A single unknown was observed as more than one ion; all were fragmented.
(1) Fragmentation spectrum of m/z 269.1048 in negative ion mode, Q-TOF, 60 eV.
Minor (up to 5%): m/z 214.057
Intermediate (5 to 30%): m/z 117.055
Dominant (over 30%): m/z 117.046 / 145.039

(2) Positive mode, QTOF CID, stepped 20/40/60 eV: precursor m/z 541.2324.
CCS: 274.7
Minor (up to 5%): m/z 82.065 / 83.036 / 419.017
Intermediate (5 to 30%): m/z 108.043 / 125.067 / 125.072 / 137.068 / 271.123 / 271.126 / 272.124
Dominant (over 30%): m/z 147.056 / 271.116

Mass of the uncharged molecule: 270.1121 from 269.1048 as [M-H]-; 270.1126 from 541.2324 as [2M+H]+.
What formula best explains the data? C14H14N4O2. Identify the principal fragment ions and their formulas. from the [2M+H]+ precursor, 147.056 C8H7N2O+; 125.072 C6H9N2O+; 108.043 C6H6NO+; 82.065 C5H8N+. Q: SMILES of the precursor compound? C(NC(=O)c1ccn(C)c1)c1ccc2[nH]c(=O)[nH]c2c1.
